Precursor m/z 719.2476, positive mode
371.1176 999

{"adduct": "[2M+Na]+", "formula": "C18H18F2N2O3", "fragments": "371.1176 C18H18F2N2NaO3+", "instrument": "Bruker timsTOF Pro 2", "collision_energy": "20 eV", "ccs": "252.0"}
